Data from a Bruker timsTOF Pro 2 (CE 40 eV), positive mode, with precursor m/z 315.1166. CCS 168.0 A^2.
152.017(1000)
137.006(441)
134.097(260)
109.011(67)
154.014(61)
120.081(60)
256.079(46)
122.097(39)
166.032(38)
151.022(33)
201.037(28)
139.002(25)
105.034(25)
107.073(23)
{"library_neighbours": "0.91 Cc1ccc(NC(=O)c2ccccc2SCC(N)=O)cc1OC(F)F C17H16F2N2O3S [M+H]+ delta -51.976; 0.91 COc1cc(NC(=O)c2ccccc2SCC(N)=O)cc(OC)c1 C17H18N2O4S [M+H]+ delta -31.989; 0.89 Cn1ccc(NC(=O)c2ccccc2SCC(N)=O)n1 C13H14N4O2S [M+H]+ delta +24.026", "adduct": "[M+H]+", "formula": "C17H18N2O2S", "precursor_ion": "C17H19N2O2S+", "fragments": "137.006 C7H5OS+, 120.081 C8H10N+, 109.011 C6H5S+", "diagnostic_ions": "105.034 = benzoyl", "smiles": "Cc1cccc(N(C)C(=O)c2ccccc2SCC(N)=O)c1"}
